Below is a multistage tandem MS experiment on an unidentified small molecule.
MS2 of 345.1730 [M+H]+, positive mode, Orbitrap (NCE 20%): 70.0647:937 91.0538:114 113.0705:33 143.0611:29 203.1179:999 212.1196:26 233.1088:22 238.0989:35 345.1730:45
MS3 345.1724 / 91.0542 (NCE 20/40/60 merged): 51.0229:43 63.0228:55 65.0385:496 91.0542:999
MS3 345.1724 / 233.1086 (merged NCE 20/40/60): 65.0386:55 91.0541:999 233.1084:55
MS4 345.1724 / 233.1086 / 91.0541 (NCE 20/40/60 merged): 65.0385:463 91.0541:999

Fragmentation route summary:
C18H22FN4O2+, minus C11H15FN4O2 gives C7H7+
- Determine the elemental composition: C18H21FN4O2
- Best-matching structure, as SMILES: CCc1ncnc(OC2CCN(C(=O)NCc3ccccc3)C2)c1F
- Identify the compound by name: N-benzyl-3-[(6-ethyl-5-fluoropyrimidin-4-yl)oxy]pyrrolidine-1-carboxamide
